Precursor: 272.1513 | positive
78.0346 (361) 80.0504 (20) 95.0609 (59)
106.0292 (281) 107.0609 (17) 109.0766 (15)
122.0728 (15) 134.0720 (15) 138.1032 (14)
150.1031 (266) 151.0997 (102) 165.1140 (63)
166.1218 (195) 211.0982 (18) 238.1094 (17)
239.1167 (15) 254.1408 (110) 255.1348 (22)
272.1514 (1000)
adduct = [M+H]+
formula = C14H17N5O
fragments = 150.1031 C8H12N3+, 106.0292 C6H4NO+, 78.0346 C5H4N+
smiles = Cc1cc(CNC(=O)c2cccnc2)nc(N(C)C)n1
instrument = Bruker timsTOF Pro 2
collision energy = 20/40/60 eV combined
ccs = 169.4
